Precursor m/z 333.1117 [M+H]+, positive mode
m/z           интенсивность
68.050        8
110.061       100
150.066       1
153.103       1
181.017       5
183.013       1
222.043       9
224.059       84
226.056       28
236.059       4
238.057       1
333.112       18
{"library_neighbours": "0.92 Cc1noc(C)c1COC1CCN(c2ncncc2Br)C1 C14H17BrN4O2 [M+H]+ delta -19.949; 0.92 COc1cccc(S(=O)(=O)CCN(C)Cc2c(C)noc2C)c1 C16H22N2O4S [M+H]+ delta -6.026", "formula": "C16H17ClN4O2", "fragments": "224.059 C10H11ClN3O+; 222.043 C10H9ClN3O+; 181.017 C8H6ClN2O+; 110.061 C6H8NO+; 68.050 C4H6N+", "rdbe": "10", "groups": "tertiary amine; benzene ring; pyrimidine; aryl chloride", "name": "6-chloro-2-({[(3,5-dimethyl-1,2-oxazol-4-yl)methyl](methyl)amino}methyl)-3,4-dihydroquinazolin-4-one", "smiles": "c1(=O)[nH]c(CN(C)Cc2c(C)noc2C)nc2ccc(Cl)cc12", "instrument": "Bruker timsTOF Pro 2", "collision_energy": "20 eV", "ccs": "176.9"}
